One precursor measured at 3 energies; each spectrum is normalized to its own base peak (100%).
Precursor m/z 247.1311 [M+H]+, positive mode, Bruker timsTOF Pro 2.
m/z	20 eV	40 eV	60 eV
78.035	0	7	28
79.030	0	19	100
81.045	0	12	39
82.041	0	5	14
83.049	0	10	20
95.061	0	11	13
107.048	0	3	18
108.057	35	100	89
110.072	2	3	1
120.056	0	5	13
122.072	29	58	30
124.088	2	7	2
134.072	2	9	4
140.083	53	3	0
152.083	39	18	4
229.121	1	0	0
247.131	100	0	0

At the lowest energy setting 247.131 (C11H15N6O+) is the base peak; at the highest, 79.030 (C4H3N2+) is.
Which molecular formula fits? C11H14N6O
Structure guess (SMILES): c1cnc(NCC2CCOC2c2ncn[nH]2)cn1
Putative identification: N-{[(2S,3S)-2-(1H-1,2,4-triazol-5-yl)oxolan-3-yl]methyl}pyrazin-2-amine
